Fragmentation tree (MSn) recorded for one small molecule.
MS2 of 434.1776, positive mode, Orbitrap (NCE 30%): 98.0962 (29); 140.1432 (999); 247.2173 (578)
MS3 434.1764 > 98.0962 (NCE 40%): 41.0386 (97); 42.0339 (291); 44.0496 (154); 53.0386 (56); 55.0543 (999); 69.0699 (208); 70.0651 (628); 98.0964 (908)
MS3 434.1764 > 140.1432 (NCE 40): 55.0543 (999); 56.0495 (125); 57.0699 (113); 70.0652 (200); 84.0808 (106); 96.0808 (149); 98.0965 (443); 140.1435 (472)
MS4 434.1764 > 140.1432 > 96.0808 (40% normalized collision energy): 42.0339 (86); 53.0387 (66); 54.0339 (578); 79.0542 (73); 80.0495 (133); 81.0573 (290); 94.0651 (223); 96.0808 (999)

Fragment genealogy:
C23H30Cl2N3O+ -(C17H18Cl2N2O)-> C6H12N+
C23H30Cl2N3O+ -(C14H12Cl2N2O)-> C9H18N+ -(C3H8)-> C6H10N+
What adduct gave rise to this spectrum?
[M+H]+
Which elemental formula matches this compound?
C23H29Cl2N3O
Compound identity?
NAcM-OPT
Report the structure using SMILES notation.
CCCCN1CCC(N(Cc2ccccc2)C(=O)Nc2ccc(Cl)c(Cl)c2)CC1
